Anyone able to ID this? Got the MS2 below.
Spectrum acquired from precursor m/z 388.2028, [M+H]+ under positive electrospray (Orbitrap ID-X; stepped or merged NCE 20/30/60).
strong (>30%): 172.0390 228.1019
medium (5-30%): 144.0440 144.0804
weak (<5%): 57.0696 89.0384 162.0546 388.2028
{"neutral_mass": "387.1947", "precursor_ion": "C24H26N3O2+", "fragments": "228.1019 C14H14NO2+; 172.0390 C10H6NO2+; 144.0804 C10H10N+; 144.0440 C9H6NO+; 57.0696 C4H9+", "diagnostic_ions": "57.0696 = butyl cation", "formula": "C24H25N3O2", "rdbe": "14", "class": "Isoquinolines and derivatives / Isoquinolones and derivatives", "groups": "amide, benzene ring, pyridine, indole", "smiles": "CC(C)Cn1cc(C(=O)NCCc2c[nH]c3ccccc23)c2ccccc2c1=O"}
